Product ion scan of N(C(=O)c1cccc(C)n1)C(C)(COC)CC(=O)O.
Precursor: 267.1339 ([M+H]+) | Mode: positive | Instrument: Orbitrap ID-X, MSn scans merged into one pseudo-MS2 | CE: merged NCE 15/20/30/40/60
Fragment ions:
113.060:100 110.060:83 249.124:70 267.134:62 235.108:41 65.039:38 137.071:37 138.055:31
